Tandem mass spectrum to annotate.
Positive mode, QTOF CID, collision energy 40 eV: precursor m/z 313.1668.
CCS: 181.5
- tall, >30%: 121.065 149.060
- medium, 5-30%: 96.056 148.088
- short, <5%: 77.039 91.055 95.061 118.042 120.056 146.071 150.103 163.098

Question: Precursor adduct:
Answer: [M+H]+
Question: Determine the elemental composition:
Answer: C17H20N4O2
Question: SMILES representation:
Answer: COC(=O)c1ccc(CN2CCN(c3ncccn3)CC2)cc1
